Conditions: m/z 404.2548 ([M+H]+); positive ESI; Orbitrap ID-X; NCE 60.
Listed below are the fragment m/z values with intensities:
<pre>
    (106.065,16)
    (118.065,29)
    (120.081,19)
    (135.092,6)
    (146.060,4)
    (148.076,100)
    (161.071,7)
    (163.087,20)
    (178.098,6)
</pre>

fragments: 163.087 C9H11N2O+; 148.076 C9H10NO+; 120.081 C8H10N+; 118.065 C8H8N+; 106.065 C7H8N+
formula: C22H33N3O4
rdbe: 8
smiles: O=C(CCc1ccc(CNC(C(=O)OC2CCCC2)C2CCCCC2)cn1)NO
name: HDAC-IN-3
